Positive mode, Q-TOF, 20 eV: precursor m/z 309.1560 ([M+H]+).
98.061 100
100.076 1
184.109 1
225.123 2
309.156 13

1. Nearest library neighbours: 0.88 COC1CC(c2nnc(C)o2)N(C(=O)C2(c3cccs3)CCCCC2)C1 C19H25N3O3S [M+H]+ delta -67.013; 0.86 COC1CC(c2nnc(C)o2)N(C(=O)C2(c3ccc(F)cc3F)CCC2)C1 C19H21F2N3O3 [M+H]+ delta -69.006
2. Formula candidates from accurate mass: C14H20N4O4 (+0.9 ppm), C14H28O3S2 (+2.4 ppm), C12H19F3N4O2 (+8.8 ppm); 24 CHNOPSFCl formulas within 10 ppm
3. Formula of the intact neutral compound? C14H20N4O4
4. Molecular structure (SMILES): Cc1noc(C2C(C)OCCN2C(=O)C2CCC(=O)N2C)n1
